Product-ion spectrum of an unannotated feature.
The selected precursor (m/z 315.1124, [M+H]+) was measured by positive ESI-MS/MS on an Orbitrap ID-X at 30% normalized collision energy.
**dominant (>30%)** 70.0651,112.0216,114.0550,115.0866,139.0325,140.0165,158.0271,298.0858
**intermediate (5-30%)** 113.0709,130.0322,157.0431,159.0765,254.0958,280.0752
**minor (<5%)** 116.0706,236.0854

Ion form [M+H]+; neutral M computed as 315.1124 - 1.0073 = 314.1051.
Got 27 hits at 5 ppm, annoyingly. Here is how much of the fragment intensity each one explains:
C10H12F2N8O2 0.0 ppm, 57%
C12H18N4O4S +0.8 ppm, 100%
C10H20F2N4OS2 +1.5 ppm, 58%
C9H19FN4O5S -2.9 ppm, 61%
C10H23N2O5PS -4.5 ppm, 61%
Best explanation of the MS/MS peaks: C12H18N4O4S (+0.8 ppm, RDBE 6).
Peak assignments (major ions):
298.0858 C12H16N3O4S+, loss of ammonia (H3N)
140.0165 C6H6NOS+, loss of C6H13N3O3
139.0325 C6H7N2S+, loss of C6H12N2O4
112.0216 C5H6NS+, loss of C7H13N3O4
70.0651 C4H8N+, loss of C8H11N3O4S
Observed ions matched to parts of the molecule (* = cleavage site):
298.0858 *C(=O)NCCCC(NC(=O)Cc1csc(C)n1)C(=O)O
140.0165 *C(=O)Cc1csc(C)n1
112.0216 *Cc1csc(C)n1
What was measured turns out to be Cc1nc(CC(=O)NC(CCCNC(N)=O)C(=O)O)cs1, i.e. C12H18N4O4S.
